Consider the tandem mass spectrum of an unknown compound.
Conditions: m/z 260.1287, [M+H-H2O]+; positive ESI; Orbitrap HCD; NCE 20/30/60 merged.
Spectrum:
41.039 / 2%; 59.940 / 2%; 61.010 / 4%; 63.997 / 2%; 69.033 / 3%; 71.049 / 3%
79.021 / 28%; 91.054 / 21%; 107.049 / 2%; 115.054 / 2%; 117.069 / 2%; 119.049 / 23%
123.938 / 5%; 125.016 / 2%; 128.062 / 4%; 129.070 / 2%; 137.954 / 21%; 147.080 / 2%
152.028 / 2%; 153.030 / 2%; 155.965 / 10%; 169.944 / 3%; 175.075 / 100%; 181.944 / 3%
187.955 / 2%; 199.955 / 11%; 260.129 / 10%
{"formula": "C15H19NO4", "smiles": "CC(CNC(=O)c1cccc(C2CCOC2)c1)C(=O)O"}
